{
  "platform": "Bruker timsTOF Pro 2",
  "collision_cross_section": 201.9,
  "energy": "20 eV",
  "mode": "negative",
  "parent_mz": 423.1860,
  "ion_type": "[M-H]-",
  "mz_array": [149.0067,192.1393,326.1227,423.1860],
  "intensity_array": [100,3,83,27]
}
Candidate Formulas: C23H28N4O2S (0.0 ppm), C23H34ClO3P (-0.3 ppm), C14H29ClN8O5 (-3.9 ppm), C14H27F2N8O3P (+4.9 ppm); 139 CHNOPSFCl formulas within 10 ppm
Formula: C23H28N4O2S
Rdbe: 12
Name: 2-({[(adamantan-1-yl)carbamoyl]methyl}sulfanyl)-N-(1-methyl-1H-pyrazol-3-yl)benzamide
Smiles: Cn1ccc(NC(=O)c2ccccc2SCC(=O)NC23CC4CC(CC(C4)C2)C3)n1
